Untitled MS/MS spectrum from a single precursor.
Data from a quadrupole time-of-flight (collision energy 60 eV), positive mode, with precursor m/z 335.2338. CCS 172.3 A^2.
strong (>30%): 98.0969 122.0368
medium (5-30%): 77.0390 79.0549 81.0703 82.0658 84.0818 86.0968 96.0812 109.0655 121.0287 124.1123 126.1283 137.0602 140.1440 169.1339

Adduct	[M+H]+
Formula	C19H30N2O3
Smiles	COc1ccccc1OCCC(=O)NCC1CCCN(C(C)C)C1
Name	3-(2-methoxyphenoxy)-N-{[1-(propan-2-yl)piperidin-3-yl]methyl}propanamide
